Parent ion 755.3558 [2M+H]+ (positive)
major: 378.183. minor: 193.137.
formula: C22H23N3O3
fragments: 378.183 C22H24N3O3+
groups: amide; aniline nitrogen; benzene ring; pyridine; morpholine
name: N-[2-methyl-3-(morpholin-4-yl)phenyl]-2-(2-oxo-1,2-dihydroquinolin-3-yl)acetamide
smiles: Cc1c(NC(=O)Cc2cc3ccccc3[nH]c2=O)cccc1N1CCOCC1
instrument: Bruker timsTOF Pro 2
collision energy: 20 eV
ccs: 254.0
